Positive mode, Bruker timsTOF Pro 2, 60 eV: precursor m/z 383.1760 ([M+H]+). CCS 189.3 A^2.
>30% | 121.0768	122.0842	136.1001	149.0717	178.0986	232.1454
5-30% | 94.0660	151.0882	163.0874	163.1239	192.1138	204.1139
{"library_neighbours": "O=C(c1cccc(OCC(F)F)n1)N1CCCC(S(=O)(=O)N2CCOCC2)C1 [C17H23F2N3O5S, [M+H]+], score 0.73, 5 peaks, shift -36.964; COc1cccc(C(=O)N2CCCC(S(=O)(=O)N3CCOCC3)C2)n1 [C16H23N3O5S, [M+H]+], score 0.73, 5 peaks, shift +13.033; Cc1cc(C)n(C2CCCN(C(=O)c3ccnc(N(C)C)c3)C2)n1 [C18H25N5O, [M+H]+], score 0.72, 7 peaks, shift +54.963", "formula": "C17H26N4O4S", "fragments": "178.0986 C9H12N3O+; 149.0717 C8H9N2O+; 121.0768 C7H9N2+", "groups": "amide; sulfonamide; pyridine; piperidine; morpholine", "smiles": "CN(C)c1ccc(C(=O)N2CCCC(S(=O)(=O)N3CCOCC3)C2)cn1"}
